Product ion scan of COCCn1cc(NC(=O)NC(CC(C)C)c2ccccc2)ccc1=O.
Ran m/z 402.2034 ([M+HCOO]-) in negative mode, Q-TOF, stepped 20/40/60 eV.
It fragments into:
(167.0824 100) C8H11N2O2-
(356.1993 89) C20H26N3O3-
(108.0328 81) C5H4N2O-
(135.0568 5) C7H7N2O-
